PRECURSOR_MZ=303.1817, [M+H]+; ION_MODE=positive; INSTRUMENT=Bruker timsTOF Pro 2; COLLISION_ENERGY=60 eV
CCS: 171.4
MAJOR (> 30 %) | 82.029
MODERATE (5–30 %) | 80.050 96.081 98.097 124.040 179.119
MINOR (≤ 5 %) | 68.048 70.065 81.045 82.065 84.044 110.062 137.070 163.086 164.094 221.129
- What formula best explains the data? C16H22N4O2
- Candidate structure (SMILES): Cc1cnn(CC2CCCCN2C(=O)c2c(C)noc2C)c1
